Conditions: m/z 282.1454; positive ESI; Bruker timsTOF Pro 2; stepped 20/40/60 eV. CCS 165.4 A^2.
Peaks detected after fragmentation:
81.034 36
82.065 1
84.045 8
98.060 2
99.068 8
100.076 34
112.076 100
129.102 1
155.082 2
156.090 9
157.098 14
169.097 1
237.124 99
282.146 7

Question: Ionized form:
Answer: [M+H]+
Question: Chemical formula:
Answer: C13H19N3O4
Question: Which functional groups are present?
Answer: amide; tertiary amine; morpholine; furan
Question: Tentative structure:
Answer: CC1OCCN(CC(=O)NCc2ccco2)C1C(N)=O
Question: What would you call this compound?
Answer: (2R,3S)-4-({[(furan-2-yl)methyl]carbamoyl}methyl)-2-methylmorpholine-3-carboxamide
